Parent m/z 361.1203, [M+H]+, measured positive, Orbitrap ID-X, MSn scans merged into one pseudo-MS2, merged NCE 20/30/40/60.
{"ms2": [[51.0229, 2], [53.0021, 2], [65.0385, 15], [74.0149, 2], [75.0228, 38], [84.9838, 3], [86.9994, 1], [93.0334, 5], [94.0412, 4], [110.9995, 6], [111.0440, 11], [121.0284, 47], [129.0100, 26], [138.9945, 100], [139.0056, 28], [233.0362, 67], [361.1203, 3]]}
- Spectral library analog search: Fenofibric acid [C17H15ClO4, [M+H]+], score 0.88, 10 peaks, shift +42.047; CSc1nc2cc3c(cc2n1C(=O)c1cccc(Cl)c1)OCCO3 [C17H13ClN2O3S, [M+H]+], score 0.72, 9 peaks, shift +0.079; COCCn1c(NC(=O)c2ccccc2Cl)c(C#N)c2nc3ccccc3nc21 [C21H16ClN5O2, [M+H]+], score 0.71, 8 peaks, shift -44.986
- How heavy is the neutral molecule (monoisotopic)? 360.1128
- Which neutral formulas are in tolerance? C20H21ClO4 (+0.5 ppm), C18H23ClF2OS (+1.1 ppm), C13H18ClFN6O3 (+4.8 ppm); 52 CHNOPSFCl formulas within 5 ppm
- Suggest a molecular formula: C20H21ClO4
- Assign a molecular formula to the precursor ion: C20H22ClO4+
- Which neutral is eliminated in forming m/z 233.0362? C7H12O2
- Which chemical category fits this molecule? Benzophenones
- Does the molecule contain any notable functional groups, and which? ester; ketone; benzene ring; aryl chloride
- 2D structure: CC(C)OC(=O)C(C)(C)Oc1ccc(C(=O)c2ccc(Cl)cc2)cc1
- Which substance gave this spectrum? fenofibrate
